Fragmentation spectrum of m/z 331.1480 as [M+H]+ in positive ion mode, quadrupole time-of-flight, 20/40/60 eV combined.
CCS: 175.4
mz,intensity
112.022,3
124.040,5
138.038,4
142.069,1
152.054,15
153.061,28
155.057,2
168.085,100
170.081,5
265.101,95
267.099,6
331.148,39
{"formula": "C18H22N2O2S", "smiles": "CC(c1nc(C(C)(C)C)cs1)N1C(=O)C2C3C=CC(C3)C2C1=O"}
